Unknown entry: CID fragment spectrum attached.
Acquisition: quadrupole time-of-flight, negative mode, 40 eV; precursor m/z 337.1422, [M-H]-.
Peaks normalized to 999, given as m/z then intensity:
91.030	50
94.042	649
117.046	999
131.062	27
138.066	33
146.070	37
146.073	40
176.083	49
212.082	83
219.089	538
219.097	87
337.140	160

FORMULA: C17H18N6O2
SMILES: O=C(NC1CCOCC1Nc1ccncn1)c1ccn2cncc2c1
